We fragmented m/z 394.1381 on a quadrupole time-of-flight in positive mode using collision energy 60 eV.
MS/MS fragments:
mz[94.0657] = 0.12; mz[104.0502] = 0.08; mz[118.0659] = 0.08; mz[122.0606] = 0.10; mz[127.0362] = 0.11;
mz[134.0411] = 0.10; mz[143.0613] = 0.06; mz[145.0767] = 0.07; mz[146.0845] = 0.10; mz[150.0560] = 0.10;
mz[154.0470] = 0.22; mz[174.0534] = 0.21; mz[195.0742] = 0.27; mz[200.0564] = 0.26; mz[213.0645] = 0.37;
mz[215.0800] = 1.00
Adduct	[M+H]+
Formula	C19H18F3N3O3
Smiles	Cc1nc2c(c(C(F)(F)F)n1)CC(C(=O)Nc1cc3c(cc1C)OCO3)CC2
Name	2-methyl-N-(6-methyl-1,3-dioxaindan-5-yl)-4-(trifluoromethyl)-5,6,7,8-tetrahydroquinazoline-6-carboxamide
